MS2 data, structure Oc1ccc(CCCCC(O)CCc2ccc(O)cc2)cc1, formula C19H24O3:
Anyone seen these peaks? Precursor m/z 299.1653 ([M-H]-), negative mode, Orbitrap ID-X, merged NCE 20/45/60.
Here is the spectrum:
peakList <- data.frame(mz_array = c(93.0345, 95.0501, 106.0423, 119.0502, 121.0659, 149.0609, 177.0920, 191.1075, 299.1637),
  intensity_array = c(0.07, 0.02, 0.09, 0.03, 0.09, 0.04, 0.21, 0.08, 1.00),
  assignment = c("C6H5O-", "C6H7O-", "C7H6O-", "C8H7O-", "C8H9O-", "C9H9O2-", "C11H13O2-", "C12H15O2-", "C19H23O3-"))
